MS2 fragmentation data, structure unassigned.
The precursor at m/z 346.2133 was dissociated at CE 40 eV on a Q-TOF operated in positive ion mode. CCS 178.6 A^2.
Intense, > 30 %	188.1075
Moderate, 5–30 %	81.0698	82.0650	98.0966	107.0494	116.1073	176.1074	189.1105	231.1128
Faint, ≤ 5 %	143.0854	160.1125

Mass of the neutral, [M+H]+ basis: 346.2133 - 1.0073 = 345.2060 Da
Accurate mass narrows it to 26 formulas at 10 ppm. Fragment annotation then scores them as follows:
C10H29FN7O3P +1.9 ppm, 71%
C19H27N3O3 +2.3 ppm, 88%
C24H27NO -9.4 ppm, 88%
The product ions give C19H27N3O3 and C24H27NO the same support; formula: C19H27N3O3 (+2.3 ppm, RDBE 8).
Diagnostic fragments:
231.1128 C13H15N2O2+, loss of C6H13NO
188.1075 C12H14NO+, loss of C7H14N2O2
116.1073 C6H14NO+, loss of C13H14N2O2
107.0494 C7H7O+, loss of C12H21N3O2
98.0966 C6H12N+, loss of C13H16N2O3
82.0650 C5H8N+, loss of C14H20N2O3
81.0698 C6H9+, loss of C13H19N3O3
Fragment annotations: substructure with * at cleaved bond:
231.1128 *C(=O)NCc1ccc(N2CCCCC2=O)cc1
188.1075 *Cc1ccc(N2CCCCC2=O)cc1
116.1073 *NC1CCCCC1O
98.0966 *NC1CCCCC1*
Record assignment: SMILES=O=C(NCc1ccc(N2CCCCC2=O)cc1)NC1CCCCC1O; formula=C19H27N3O3
